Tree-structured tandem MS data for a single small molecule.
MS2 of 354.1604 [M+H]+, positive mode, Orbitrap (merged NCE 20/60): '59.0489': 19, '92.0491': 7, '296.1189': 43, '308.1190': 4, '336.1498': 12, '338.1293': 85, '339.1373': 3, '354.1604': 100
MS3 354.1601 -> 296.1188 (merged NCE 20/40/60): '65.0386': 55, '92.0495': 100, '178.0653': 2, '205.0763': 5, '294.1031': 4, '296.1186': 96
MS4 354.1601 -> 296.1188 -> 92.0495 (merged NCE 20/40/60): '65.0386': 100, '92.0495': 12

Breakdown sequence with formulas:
C23H20N3O+ -(C3H6O)-> C20H14N3+
1. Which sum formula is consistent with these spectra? C23H19N3O
2. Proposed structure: CC(C)(O)c1ccc2c(c1)ncn2-c1cccc(-c2ccccc2C#N)c1
